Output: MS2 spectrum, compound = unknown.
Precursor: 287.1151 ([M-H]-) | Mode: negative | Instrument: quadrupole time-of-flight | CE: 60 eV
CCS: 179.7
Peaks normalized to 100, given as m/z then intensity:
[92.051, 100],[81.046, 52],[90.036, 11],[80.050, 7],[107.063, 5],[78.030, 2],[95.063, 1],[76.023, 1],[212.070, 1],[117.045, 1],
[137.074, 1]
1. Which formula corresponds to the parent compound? C14H16N4O3
2. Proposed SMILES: CC(NC(=O)c1ccc(C(=O)O)c(C)n1)c1cnn(C)c1
